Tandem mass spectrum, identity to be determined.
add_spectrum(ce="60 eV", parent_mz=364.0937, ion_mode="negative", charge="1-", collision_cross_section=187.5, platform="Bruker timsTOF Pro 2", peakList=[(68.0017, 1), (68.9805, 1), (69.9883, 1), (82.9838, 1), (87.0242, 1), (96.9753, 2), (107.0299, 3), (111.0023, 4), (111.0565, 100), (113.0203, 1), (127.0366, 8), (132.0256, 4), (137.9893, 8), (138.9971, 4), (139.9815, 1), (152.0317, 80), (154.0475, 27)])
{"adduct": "[M-H]-", "precursor_ion": "C17H16F2N3O2S-", "fragments": "154.0475 C8H6F2N-, 152.0317 C8H4F2N-, 137.9893 C5H2N2OS-, 127.0366 C7H5F2-, 111.0023 C4H3N2S-", "formula": "C17H17F2N3O2S", "groups": "amide, benzene ring, thiazole, aryl fluoride", "smiles": "CC(C)C(=O)Nc1nc(CC(=O)N2CCc3c(F)cc(F)cc32)cs1"}
